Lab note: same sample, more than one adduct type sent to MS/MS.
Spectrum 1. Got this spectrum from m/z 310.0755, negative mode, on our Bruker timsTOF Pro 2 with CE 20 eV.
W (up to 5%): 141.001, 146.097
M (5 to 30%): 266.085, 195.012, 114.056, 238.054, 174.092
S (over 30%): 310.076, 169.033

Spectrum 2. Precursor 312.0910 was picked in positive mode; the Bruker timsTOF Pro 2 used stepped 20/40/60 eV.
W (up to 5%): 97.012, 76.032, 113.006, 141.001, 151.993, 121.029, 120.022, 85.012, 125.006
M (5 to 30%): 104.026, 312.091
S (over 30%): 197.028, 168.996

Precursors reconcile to 311.0828 from 310.0755 as [M-H]-; 311.0837 from 312.0910 as [M+H]+.
Molecular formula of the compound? C14H17NO5S
Dominant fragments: from the [M-H]- precursor, 266.085 C13H16NO3S-; 238.054 C11H12NO3S-; 195.012 C9H7O3S-; 169.033 C8H9O2S-; 114.056 C5H8NO2-
Connectivity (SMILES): CCS(=O)(=O)c1ccccc1C(=O)N1CCC(C(=O)O)C1
